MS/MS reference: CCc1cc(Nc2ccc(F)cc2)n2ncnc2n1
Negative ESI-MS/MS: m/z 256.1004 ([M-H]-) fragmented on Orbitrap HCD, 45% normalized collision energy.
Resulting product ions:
above 30% of base peak: 66.0095 214.0789 256.1008 [C13H11FN5-]. 5-30%: 41.0142 83.0361 134.0412 199.0551 241.0775 [C12H8FN5-].
